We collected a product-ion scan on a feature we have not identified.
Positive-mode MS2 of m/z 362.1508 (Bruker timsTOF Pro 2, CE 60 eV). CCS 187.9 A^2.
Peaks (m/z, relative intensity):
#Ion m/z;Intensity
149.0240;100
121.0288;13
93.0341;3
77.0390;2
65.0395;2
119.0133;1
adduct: [M+H]+
formula: C21H19N3O3
smiles: Cc1c(C2CC2)nn(-c2ccccc2)c1NC(=O)c1cccc2c1OCO2
name: N-(3-cyclopropyl-4-methyl-1-phenyl-1H-pyrazol-5-yl)-1,3-dioxaindane-4-carboxamide
